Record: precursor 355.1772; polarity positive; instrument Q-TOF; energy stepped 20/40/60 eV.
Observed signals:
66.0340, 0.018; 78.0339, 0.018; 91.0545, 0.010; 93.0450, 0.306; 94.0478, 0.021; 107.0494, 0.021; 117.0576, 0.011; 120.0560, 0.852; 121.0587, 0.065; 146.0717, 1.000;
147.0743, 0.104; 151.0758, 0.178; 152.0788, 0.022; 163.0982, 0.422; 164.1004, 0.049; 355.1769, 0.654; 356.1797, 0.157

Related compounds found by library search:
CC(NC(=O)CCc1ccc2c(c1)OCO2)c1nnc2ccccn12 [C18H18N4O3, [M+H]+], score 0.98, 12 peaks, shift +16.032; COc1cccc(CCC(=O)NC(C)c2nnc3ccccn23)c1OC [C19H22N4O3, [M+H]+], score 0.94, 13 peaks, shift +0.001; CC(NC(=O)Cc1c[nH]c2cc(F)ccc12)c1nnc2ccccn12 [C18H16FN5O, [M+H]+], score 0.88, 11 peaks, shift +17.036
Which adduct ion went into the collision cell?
[M+H]+
Provide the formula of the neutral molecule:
C19H22N4O3
The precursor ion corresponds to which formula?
C19H23N4O3+
Note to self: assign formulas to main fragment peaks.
163.0982 C8H11N4+; 151.0758 C9H11O2+; 146.0717 C8H8N3+; 120.0560 C6H6N3+
Present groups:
amide, methoxy, benzene ring, pyridine
Tentative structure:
COc1ccc(CCC(=O)NC(C)c2nnc3ccccn23)cc1OC
